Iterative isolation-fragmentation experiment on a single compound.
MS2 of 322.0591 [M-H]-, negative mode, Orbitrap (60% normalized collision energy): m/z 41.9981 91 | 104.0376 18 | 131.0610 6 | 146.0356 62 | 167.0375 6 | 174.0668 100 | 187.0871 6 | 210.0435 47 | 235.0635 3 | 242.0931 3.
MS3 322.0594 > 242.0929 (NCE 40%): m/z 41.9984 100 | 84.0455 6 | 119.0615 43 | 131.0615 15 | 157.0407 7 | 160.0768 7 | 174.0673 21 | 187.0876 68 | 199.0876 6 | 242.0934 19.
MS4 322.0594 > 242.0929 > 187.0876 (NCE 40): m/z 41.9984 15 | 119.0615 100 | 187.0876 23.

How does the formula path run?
C14H13ClN3O4- -(CHClO2)-> C13H12N3O2- -(C2HNO)-> C11H11N2O-
FORMULA: C14H14ClN3O4
SMILES: O=C1NCCN1c1cc(NC(=O)C2(C(=O)O)CC2)ccc1Cl
